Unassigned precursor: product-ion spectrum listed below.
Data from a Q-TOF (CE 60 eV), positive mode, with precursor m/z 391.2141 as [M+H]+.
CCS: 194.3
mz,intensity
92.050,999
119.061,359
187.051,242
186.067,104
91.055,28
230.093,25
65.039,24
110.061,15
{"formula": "C23H26N4O2", "smiles": "Cc1ccn2c(=O)c(C(=O)N3CCN(Cc4ccccc4)CCC3C)cnc2c1", "name": "3-(4-benzyl-7-methyl-1,4-diazepane-1-carbonyl)-8-methyl-4H-pyrido[1,2-a]pyrimidin-4-one"}
